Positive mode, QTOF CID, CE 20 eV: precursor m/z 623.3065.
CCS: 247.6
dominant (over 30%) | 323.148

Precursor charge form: [2M+Na]+. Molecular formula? C16H20N4O2. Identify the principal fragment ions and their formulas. 323.148 C16H20N4NaO2+. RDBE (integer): 9.
